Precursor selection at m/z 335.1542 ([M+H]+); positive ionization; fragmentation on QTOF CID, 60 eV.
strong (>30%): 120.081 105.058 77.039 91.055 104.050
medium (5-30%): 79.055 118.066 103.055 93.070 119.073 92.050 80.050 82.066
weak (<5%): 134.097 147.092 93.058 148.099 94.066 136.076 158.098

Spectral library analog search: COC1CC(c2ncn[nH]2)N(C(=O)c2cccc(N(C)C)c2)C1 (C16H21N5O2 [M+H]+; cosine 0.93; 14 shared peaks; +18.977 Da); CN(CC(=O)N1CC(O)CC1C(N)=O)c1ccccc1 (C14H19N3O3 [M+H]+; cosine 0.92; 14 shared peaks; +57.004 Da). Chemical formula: C16H22N4O2S. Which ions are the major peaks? 120.081 C8H10N+; 118.066 C8H8N+; 105.058 C7H7N+; 104.050 C7H6N+; 103.055 C8H7+; 91.055 C7H7+; 79.055 C6H7+; 77.039 C6H5+. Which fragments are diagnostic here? 77.039 = phenyl. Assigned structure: CN(C)c1cccc(S(=O)(=O)N2CCC(n3ccnc3)CC2)c1.
